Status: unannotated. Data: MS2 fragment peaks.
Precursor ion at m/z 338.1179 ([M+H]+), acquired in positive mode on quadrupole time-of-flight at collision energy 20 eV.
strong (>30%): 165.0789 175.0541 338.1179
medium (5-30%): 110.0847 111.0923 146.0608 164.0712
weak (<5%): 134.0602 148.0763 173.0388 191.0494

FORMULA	C15H19N3O4S
SMILES	Cc1nn(C)c(C)c1S(=O)(=O)N1CC(CO)Oc2ccccc21
